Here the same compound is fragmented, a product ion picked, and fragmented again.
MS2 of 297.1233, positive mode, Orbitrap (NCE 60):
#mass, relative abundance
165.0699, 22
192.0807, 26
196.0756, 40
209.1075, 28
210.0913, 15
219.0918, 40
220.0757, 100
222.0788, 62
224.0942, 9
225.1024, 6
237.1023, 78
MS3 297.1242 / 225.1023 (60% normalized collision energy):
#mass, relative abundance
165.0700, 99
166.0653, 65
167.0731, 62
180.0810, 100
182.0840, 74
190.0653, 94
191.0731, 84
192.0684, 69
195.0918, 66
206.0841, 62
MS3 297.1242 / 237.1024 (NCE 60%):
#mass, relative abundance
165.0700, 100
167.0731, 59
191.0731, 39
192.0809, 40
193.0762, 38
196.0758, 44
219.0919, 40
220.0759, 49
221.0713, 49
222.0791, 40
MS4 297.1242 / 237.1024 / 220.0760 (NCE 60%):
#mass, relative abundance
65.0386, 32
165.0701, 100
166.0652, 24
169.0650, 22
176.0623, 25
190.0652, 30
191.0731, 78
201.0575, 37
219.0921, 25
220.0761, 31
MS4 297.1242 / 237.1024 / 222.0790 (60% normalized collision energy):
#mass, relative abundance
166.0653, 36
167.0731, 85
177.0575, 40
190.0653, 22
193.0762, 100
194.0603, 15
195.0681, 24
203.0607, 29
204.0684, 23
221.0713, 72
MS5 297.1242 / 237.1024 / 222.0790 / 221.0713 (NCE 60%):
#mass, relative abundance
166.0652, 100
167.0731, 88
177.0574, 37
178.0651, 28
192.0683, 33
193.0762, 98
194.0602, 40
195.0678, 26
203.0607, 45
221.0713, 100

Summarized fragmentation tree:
C17H17N2O3+, minus C3H4O2 gives C14H13N2O+
C17H17N2O3+, minus C2H4O2 gives C15H13N2O+, minus H3N gives C15H10NO+
C17H17N2O3+, minus C2H4O2 gives C15H13N2O+, minus CH3 gives C14H10N2O+, minus H gives C14H9N2O+
{"adduct": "[M+H]+", "formula": "C17H16N2O3", "smiles": "OC(=O)CCc1c(C)c[nH]c1C=C1C(=O)Nc2ccccc21"}
